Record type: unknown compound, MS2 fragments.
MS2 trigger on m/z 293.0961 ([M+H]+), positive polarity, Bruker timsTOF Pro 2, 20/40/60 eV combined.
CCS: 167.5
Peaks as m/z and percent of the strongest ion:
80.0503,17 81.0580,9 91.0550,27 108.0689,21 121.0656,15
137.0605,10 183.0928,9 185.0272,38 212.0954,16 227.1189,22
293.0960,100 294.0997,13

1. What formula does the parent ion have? C14H17N2O3S+
2. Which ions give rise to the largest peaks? 185.0272 C8H9O3S+; 121.0656 C8H9O+; 108.0689 C6H8N2+; 91.0550 C7H7+; 80.0503 C5H6N+
3. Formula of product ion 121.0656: C8H9O+
4. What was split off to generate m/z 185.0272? C6H8N2
5. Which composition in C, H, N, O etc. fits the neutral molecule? C14H16N2O3S
6. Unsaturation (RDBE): 8
7. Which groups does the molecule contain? methoxy; aniline nitrogen; sulfonamide; benzene ring; pyridine
8. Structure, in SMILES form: COc1ccc(S(=O)(=O)Nc2cc(C)ccn2)cc1C
